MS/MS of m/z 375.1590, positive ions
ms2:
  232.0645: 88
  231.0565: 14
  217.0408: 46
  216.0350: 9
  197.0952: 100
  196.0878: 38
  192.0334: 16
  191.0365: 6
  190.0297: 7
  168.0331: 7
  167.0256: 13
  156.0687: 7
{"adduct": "[M+H]+", "neutral_mass": "374.1510", "formula": "C19H23ClN4O2", "precursor_ion": "C19H24ClN4O2+", "smiles": "N1(C(=O)c2cc(Nc3nc(C)cc(C)n3)ccc2Cl)CCCC(C)(O)C1", "instrument": "Bruker timsTOF Pro 2", "collision_energy": "60 eV", "ccs": "189.9"}
